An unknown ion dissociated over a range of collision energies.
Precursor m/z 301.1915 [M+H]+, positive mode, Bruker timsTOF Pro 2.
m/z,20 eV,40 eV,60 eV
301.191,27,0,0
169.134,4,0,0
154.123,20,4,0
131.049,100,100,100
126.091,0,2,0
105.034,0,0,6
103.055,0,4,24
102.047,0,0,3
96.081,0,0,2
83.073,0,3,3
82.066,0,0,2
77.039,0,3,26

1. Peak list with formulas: 154.123 C9H16NO+; 131.049 C9H7O+; 103.055 C8H7+; 77.039 C6H5+
2. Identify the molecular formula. C18H24N2O2
3. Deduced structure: c1ccc2oc(CNC3CCN(C4CCOC4)CC3)cc2c1
